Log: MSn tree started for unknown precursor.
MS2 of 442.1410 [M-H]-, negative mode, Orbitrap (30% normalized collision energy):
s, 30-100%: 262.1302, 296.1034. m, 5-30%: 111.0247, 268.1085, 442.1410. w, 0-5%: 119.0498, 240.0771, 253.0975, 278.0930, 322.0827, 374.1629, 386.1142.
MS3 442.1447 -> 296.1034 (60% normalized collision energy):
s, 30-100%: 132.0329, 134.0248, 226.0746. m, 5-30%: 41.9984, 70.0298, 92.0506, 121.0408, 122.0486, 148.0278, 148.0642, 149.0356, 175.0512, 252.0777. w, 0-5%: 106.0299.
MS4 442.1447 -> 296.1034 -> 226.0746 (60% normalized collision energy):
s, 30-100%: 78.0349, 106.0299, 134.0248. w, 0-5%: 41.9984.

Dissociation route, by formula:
C25H20N3O5- -(C9H6O2)-> C16H14N3O3- -(C3H4NO)-> C13H10N2O2-
FORMULA	C25H21N3O5
SMILES	CC1Oc2ccc(NC(=O)c3cccc(NC(=O)C4Cc5ccccc5O4)c3)cc2NC1=O
